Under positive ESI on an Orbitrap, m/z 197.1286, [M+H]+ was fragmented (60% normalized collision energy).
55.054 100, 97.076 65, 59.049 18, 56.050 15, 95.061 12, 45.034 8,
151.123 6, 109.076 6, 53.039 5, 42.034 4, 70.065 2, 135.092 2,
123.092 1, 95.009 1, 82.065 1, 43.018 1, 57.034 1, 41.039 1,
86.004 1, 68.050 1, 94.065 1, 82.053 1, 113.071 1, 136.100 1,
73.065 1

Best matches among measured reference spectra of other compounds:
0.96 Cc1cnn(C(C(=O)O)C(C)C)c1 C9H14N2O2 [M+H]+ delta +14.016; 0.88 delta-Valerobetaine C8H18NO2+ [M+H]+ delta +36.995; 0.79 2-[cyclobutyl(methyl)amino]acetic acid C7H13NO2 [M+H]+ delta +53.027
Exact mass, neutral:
196.1212
Candidate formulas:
C10H16N2O2 (+0.7 ppm)
Formula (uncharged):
C10H16N2O2
What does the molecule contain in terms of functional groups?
carboxylic acid; pyrazole
Output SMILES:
OC(=O)C(C(C)C)n1nc(C)cc1C
